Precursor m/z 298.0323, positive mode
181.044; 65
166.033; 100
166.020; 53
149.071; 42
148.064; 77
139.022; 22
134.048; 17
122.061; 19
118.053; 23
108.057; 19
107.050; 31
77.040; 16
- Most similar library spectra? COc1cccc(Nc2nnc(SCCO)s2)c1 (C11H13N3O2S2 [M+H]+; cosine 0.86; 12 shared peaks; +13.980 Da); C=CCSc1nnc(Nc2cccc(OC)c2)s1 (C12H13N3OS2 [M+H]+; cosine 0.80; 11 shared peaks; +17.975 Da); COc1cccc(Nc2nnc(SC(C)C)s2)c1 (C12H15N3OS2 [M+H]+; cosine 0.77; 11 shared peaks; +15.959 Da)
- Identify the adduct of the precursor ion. [M+H]+
- Formula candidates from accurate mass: C11H11N3O3S2 (+2.8 ppm), C16H5F2NO3 (+4.3 ppm), C14H7F4NS (+5.0 ppm), C15H7NO6 (-7.8 ppm); 59 CHNOPSFCl formulas within 10 ppm
- Give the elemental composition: C11H11N3O3S2
- Major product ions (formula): 122.061 C7H8NO+; 107.050 C7H7O+; 77.040 C6H5+
- Best-matching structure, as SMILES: COc1cccc(Nc2nnc(SCC(=O)O)s2)c1
- Name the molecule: 2-({5-[(3-methoxyphenyl)amino]-1,3,4-thiadiazol-2-yl}sulfanyl)acetic acid
- MS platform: Bruker timsTOF Pro 2
- Which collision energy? 40 eV
- Collision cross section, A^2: 165.9
